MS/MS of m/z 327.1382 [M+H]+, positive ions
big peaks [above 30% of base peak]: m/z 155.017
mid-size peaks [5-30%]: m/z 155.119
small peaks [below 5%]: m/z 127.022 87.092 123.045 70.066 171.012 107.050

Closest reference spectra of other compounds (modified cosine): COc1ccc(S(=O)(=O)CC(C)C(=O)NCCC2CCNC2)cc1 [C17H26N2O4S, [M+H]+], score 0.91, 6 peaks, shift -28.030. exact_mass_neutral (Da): 326.1300. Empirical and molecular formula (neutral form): C15H22N2O4S. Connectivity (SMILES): COc1ccc(S(=O)(=O)CC(C)C(=O)N2CCC(N)C2)cc1. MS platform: Bruker timsTOF Pro 2. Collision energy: 40 eV. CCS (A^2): 176.8.
